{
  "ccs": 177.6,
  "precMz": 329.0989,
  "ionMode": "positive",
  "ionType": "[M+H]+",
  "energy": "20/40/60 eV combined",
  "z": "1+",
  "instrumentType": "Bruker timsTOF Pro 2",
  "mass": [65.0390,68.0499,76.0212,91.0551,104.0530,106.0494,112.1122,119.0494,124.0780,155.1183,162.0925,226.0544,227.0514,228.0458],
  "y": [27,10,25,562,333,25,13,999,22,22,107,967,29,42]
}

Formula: C14H20N2O3S2
Smiles: Cc1cccc(C(=O)NCCS(=O)(=O)N2CCSCC2)c1
